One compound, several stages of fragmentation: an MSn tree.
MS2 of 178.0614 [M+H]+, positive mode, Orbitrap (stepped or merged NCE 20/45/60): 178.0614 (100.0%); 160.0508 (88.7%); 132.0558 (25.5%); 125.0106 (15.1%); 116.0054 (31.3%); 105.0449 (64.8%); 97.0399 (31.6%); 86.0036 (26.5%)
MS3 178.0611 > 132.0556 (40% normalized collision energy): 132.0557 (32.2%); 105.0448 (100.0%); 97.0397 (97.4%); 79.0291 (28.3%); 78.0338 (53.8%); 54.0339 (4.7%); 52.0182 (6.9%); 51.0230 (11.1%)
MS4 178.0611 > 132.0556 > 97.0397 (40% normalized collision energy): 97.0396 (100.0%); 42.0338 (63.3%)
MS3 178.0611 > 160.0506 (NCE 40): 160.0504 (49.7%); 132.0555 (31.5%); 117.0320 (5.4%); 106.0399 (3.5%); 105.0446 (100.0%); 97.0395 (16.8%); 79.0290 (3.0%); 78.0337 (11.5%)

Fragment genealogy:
C8H8N3O2+ -(CH2O2)-> C7H6N3+
C8H8N3O2+ -(H2O)-> C8H6N3O+
- Deduce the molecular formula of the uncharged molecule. C8H7N3O2
- Structure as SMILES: Cc1nn2cccnc2c1C(=O)O
- Substance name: 2-methylpyrazolo[1,5-a]pyrimidine-3-carboxylic acid
